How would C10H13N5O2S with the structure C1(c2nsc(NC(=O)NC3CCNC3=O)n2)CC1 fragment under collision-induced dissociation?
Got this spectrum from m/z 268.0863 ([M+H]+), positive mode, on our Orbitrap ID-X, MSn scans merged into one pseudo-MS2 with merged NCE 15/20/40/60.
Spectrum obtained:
44.049 ... 364 "C2H6N+"
56.049 ... 106 "C3H6N+"
67.041 ... 26 "C4H5N+"
68.049 ... 84 "C4H6N+"
69.008 ... 93 "C2HN2O+"
73.076 ... 80 "C3H9N2+"
100.021 ... 435
101.071 ... 1000 "C4H9N2O+"
158.002 ... 20
168.023 ... 395 "C6H6N3OS+"
268.086 ... 108 "C10H14N5O2S+"
